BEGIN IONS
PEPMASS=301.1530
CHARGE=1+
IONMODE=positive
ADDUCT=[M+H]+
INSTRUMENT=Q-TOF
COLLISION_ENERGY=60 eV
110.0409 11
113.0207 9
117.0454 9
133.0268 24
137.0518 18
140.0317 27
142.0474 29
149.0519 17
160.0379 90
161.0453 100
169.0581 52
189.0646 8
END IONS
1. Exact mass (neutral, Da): 300.1449
2. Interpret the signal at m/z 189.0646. C8H8F3N2+
3. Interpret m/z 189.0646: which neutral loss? C7H12O
4. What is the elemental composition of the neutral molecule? C15H19F3N2O
5. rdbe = 6
6. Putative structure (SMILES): OC1CCN(Cc2ncccc2C(F)(F)F)C12CCCC2
